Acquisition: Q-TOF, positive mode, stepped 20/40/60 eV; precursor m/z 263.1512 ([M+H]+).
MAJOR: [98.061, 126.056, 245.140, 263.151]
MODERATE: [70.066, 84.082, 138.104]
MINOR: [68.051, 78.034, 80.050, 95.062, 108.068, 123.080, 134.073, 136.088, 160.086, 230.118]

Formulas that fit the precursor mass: C13H18N4O2 (+3.6 ppm), C13H26OS2 (+5.4 ppm), C10H22N4O2S (-9.2 ppm); 9 CHNOPSFCl formulas within 10 ppm. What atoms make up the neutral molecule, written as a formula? C13H18N4O2. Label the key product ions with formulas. 245.140 C13H17N4O+, 138.104 C7H12N3+, 126.056 C6H8NO2+, 98.061 C5H8NO+, 84.082 C5H10N+, 70.066 C4H8N+. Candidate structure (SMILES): CN(C)c1ncccc1NC(=O)CN1CCCC1=O.
